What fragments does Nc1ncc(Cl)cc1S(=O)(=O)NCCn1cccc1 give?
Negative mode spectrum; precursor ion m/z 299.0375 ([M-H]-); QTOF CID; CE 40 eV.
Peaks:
> 64.9703|3 [HO2S-]
> 66.0355|19 [C4H4N-]
> 91.0299|4 [C5H3N2-]
> 124.9906|3 [C5H2ClN2-]
> 127.0069|100 [C5H4ClN2-]
> 141.9948|3
> 142.0180|3
> 190.9692|33 [C5H4ClN2O2S-]
> 205.9797|26 [C5H5ClN3O2S-]
CCS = 164.3
